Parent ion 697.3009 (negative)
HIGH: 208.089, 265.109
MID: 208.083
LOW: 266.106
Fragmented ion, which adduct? [2M-H]-
exact_mass_neutral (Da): 349.1539
Molecular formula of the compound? C19H19N5O2
Which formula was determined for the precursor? C38H37N10O4-
Give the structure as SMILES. O=C(CNC(=O)NC1CC1)Nc1cccc(-c2nc3ccccc3[nH]2)c1
Name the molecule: N-[3-(1H-1,3-benzodiazol-2-yl)phenyl]-2-[(cyclopropylcarbamoyl)amino]acetamide
Instrument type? Bruker timsTOF Pro 2
Which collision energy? 60 eV
CCS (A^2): 258.6
